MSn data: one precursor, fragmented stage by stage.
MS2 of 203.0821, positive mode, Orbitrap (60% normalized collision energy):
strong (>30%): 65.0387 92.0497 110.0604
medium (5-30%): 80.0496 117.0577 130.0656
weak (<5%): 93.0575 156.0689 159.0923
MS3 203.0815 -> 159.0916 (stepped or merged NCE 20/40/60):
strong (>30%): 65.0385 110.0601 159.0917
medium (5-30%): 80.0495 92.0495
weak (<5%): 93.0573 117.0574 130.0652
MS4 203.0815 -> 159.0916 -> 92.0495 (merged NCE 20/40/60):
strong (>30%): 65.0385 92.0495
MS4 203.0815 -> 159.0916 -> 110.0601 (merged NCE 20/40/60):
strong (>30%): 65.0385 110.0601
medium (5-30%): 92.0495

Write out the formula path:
C11H11N2O2+ -(CO2)-> C10H11N2+ -(C4H5N)-> C6H6N+
Question: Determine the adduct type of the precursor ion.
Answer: [M+H]+
Question: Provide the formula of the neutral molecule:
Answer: C11H10N2O2
Question: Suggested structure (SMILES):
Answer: O=C(O)c1cccn1Cc1ccccn1
